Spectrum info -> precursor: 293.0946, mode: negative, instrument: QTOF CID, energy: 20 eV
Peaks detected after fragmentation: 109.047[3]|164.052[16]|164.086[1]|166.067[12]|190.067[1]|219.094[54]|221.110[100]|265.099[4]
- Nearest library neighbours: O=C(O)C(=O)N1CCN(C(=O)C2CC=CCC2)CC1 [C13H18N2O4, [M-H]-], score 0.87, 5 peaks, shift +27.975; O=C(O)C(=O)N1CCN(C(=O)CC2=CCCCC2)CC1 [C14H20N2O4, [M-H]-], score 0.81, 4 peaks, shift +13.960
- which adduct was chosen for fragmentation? [M-H]-
- Formulas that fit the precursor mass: C14H15FN2O4 (+1.0 ppm), C12H20F2N2S2 (-5.9 ppm), C12H23ClN2S2 (+9.4 ppm); 38 CHNOPSFCl formulas within 10 ppm
- Neutral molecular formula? C14H15FN2O4
- Precursor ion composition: C14H14FN2O4-
- In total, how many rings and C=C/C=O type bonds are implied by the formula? 8
- What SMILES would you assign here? C1CN(C(=O)C(=O)O)CCN1C(=O)c1ccc(F)c(C)c1
